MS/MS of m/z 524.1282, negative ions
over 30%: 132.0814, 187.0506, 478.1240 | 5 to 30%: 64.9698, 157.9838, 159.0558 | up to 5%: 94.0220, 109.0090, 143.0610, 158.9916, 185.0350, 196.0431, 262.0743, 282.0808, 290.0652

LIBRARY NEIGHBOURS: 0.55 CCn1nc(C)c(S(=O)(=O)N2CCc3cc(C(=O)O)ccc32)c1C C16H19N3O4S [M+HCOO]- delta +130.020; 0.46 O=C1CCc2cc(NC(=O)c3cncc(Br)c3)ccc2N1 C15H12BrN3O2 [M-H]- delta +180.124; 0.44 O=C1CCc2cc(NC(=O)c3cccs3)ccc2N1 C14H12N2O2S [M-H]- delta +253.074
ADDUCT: [M+HCOO]-
NEUTRAL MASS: 479.1315
CANDIDATE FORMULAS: C18H26ClN3O10 (-1.4 ppm), C18H29Cl2F2NO7 (+2.3 ppm), C25H22FN3O4S (-3.1 ppm), C14H27F2N5O7S2 (-4.2 ppm), C16H25N5O10S (-4.6 ppm); 171 CHNOPSFCl formulas within 5 ppm
FORMULA: C25H22FN3O4S
FRAGMENTS: 478.1240 C25H21FN3O4S-, 290.0652 C15H13FNO2S-, 196.0431 C9H10NO2S-, 187.0506 C10H7N2O2-, 159.0558 C9H7N2O-, 132.0814 C9H10N-, 94.0220 C6H3F-, 64.9698 HO2S-
SMILES: CC1Cc2ccccc2N1S(=O)(=O)c1ccc(F)c(C(=O)Nc2ccc3c(c2)CCC(=O)N3)c1
INSTRUMENT: Orbitrap ID-X
COLLISION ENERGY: merged NCE 15/20/60
